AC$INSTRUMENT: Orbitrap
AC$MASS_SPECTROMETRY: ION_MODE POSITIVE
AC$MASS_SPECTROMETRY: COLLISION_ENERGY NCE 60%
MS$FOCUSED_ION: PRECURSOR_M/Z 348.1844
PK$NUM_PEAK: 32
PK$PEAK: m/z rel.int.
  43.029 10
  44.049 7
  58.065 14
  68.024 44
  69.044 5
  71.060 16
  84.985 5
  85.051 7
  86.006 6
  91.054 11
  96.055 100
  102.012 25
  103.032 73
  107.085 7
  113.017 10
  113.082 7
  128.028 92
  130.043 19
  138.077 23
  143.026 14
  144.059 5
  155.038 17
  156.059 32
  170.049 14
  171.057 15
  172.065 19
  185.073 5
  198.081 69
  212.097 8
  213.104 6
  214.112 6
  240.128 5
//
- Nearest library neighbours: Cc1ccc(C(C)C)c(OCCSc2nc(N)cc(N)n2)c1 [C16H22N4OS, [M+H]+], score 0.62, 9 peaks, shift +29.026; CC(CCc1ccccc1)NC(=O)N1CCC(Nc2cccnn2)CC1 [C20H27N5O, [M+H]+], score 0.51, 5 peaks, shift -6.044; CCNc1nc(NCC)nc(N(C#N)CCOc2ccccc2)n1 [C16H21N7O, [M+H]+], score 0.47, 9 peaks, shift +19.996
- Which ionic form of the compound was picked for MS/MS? [M+H]+
- Neutral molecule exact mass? 347.1780
- Neutral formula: C17H25N5OS
- Give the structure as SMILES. c1(NCC)nc(NC(C)C)nc(SCCOc2ccc(C)cc2)n1
